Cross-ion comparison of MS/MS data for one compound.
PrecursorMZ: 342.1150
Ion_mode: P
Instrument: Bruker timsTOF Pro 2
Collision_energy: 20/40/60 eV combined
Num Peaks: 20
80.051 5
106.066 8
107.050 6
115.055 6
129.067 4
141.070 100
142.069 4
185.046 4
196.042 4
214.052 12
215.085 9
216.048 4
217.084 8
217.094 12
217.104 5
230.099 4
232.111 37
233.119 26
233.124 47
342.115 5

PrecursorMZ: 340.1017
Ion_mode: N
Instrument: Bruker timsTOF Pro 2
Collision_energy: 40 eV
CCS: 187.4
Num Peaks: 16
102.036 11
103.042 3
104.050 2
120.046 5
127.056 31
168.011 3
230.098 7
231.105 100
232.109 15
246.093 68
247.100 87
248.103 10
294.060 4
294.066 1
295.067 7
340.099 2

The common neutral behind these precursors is 341.1077 from 342.1150 as [M+H]+; 341.1090 from 340.1017 as [M-H]-.
formula: C19H19NO3S
fragments: from the [M-H]- precursor, 295.067 C17H13NO2S-; 294.060 C17H12NO2S-; 230.098 C17H12N-; 127.056 C10H7-; 102.036 C7H4N-
smiles: O=S(=O)(CCO)c1ccc(NCc2ccc3ccccc3c2)cc1
